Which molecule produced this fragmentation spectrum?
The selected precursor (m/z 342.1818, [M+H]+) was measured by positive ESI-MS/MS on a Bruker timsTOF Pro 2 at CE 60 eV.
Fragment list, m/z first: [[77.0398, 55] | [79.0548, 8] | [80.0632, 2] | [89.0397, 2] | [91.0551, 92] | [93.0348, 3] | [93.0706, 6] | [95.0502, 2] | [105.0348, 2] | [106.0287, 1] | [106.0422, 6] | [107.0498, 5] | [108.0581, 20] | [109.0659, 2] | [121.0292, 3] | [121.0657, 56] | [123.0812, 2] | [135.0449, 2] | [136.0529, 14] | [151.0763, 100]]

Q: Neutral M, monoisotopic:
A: 341.1739
Q: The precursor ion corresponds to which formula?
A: C19H24N3O3+
Q: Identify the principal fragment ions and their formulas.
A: 151.0763 C9H11O2+; 121.0657 C8H9O+; 91.0551 C7H7+; 79.0548 C6H7+; 77.0398 C6H5+
Q: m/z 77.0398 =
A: C6H5+
Q: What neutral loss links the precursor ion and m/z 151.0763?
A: C10H13N3O
Q: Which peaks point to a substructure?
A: 91.0551 = benzyl/tropylium, 77.0398 = phenyl
Q: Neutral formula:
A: C19H23N3O3
Q: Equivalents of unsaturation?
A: 10
Q: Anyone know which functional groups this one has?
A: amide, methoxy, tertiary amine, benzene ring, pyridine, pyrrolidine
Q: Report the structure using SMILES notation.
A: COc1cc(CN2CCC(NC(=O)c3cccnc3)C2)cc(OC)c1
